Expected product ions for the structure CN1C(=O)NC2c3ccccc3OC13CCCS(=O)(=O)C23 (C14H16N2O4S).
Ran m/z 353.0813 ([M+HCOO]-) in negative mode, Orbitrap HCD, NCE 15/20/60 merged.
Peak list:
41.9980: 3 = CNO-
44.9978: 100
107.0497: 3 = C7H7O-
200.1085: 5 = C13H14NO-
243.1140: 2 = C14H15N2O2-
264.0705: 13 = C13H14NO3S-
307.0763: 27 = C14H15N2O4S-
